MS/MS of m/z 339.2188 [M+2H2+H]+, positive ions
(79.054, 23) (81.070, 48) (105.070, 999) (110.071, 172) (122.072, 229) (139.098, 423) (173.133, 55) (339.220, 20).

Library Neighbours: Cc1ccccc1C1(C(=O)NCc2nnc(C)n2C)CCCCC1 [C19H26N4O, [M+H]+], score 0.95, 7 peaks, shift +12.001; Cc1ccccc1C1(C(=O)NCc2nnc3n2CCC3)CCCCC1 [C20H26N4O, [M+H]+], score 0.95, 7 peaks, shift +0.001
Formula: C17H23FN4O2
Fragments: 139.098 C6H11N4+; 122.072 C6H8N3+; 105.070 C8H9+
Smiles: Cn1ncc(CNC(=O)NC(C)C(OC)c2ccccc2F)c1C
Instrument: Bruker timsTOF Pro 2
Collision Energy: 40 eV
Ccs: 185.8
